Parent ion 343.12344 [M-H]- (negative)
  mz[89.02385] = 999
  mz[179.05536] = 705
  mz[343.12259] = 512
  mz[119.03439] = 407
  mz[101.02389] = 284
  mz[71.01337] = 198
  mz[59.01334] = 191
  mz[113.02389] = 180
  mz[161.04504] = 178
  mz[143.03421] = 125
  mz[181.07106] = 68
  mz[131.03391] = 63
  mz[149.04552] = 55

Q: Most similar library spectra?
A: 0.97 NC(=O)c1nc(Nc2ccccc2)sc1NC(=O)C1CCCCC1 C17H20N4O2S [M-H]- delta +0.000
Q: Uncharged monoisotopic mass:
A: 344.1319
Q: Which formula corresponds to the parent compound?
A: C12H24O11
Q: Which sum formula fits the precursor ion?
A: C12H23O11-
Q: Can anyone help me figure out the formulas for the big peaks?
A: 179.05536 C6H11O6-; 119.03439 C4H7O4-; 101.02389 C4H5O3-; 89.02385 C3H5O3-; 71.01337 C3H3O2-
Q: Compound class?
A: Lipids and lipid-like molecules > Fatty Acyls > Fatty acyl glycosides
Q: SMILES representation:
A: OCC(O)C(O)C(OC1OC(CO)C(O)C(O)C1O)C(O)CO
Q: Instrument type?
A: Orbitrap ID-X
Q: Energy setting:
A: NCE 20%
